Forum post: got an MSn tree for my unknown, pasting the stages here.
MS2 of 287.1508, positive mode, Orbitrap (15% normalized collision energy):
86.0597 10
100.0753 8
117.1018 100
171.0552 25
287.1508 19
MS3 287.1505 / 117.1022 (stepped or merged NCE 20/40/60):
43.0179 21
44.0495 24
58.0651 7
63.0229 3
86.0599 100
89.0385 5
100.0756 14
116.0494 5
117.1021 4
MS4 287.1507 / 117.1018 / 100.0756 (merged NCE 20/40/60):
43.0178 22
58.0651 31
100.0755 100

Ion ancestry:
C15H19N4O2+, minus C10H6N2O gives C5H13N2O+, minus H3N gives C5H10NO+
- Which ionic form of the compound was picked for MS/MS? [M+H]+
- what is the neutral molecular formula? C15H18N4O2
- Structure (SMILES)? CC(=O)NCCN(C)C(=O)c1ccccc1-c1ncc[nH]1
